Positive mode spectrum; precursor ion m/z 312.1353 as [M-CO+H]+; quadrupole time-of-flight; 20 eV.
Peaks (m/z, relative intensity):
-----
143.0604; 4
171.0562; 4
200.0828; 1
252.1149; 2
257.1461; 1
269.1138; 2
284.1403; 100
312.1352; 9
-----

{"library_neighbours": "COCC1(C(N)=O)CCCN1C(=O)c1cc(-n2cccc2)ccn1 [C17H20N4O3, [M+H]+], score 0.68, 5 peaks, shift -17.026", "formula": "C17H22ClNO4", "fragments": "284.1403 C15H23ClNO2+; 171.0562 C9H12ClO+; 143.0604 C8H12Cl+", "groups": "carboxylic acid; amide; benzene ring; piperidine; aryl chloride", "name": "1-[4-(4-chloro-3-methylphenoxy)butanoyl]piperidine-4-carboxylic acid", "smiles": "Cc1cc(OCCCC(=O)N2CCC(C(=O)O)CC2)ccc1Cl"}
